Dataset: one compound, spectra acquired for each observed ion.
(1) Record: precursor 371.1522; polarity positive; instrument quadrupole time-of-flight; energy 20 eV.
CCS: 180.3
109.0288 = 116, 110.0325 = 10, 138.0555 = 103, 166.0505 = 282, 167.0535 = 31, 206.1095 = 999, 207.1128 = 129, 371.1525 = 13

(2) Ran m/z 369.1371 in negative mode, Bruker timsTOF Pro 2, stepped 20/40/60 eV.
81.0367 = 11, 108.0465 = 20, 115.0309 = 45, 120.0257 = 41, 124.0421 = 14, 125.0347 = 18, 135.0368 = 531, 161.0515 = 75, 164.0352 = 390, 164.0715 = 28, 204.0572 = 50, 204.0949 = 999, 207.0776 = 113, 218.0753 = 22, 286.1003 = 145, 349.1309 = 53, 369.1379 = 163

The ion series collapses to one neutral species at 370.1449 from 371.1522 as [M+H]+, 370.1444 from 369.1371 as [M-H]-.
1. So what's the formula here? C19H19FN4O3
2. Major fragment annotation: from the [M-H]- precursor, 286.1003 C15H13FN3O2-; 207.0776 C10H11N2O3-; 204.0949 C11H11FN3-; 164.0352 C8H6NO3-; 135.0368 C7H4FN2-
3. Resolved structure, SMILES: N1(c2cccc(F)c2C#N)CCN(C(=O)CNC(=O)c2ccoc2C)CC1
